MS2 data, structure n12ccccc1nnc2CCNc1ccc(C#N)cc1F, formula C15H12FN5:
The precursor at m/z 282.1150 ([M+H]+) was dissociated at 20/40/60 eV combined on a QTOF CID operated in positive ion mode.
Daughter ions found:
strong (>30%): 282.116 [C15H13FN5+],93.045 | medium (5-30%): 146.072 [C8H8N3+],134.072 [C7H8N3+],94.053,133.064 [C7H7N3+],149.052 [C8H6FN2+],107.061,102.034 [C7H4N+] | weak (<5%): 67.042,66.034
Collision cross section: 162.1
